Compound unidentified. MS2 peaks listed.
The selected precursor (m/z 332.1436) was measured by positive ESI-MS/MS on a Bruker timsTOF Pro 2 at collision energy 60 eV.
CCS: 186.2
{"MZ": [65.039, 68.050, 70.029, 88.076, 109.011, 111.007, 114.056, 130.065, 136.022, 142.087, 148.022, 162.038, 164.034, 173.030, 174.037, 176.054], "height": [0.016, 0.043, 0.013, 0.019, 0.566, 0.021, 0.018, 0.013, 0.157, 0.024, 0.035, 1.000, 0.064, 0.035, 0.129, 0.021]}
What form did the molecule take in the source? [M+H]+
Candidate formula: C17H21N3O2S
Give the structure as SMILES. O=C(CCN1CC(c2nc3ccccc3s2)C1)N1CCOCC1
Which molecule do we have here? 3-[3-(1,3-benzothiazol-2-yl)azetidin-1-yl]-1-(morpholin-4-yl)propan-1-one
